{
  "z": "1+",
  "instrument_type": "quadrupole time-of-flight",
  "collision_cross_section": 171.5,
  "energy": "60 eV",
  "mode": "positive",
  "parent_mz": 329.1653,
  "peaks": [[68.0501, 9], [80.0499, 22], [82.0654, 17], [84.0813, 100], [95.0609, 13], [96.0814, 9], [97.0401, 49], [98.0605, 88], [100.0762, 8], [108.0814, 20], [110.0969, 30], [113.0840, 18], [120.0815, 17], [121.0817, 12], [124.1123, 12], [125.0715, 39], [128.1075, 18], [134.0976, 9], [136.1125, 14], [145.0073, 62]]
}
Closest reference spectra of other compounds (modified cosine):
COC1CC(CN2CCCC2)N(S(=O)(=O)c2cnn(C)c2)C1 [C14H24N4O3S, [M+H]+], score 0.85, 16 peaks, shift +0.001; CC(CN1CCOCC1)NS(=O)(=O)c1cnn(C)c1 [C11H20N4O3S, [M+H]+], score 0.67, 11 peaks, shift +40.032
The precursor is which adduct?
[M+H]+
Give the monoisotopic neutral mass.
328.1569
Assigned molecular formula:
C14H24N4O3S
Peak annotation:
145.0073 C4H5N2O2S+, 128.1075 C7H14NO+, 125.0715 C6H9N2O+, 110.0969 C7H12N+, 108.0814 C7H10N+, 98.0605 C5H8NO+, 84.0813 C5H10N+, 80.0499 C5H6N+
Loss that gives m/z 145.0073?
C10H20N2O
Canonical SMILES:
COC1CC(CN2CCCC2)N(S(=O)(=O)c2ccnn2C)C1
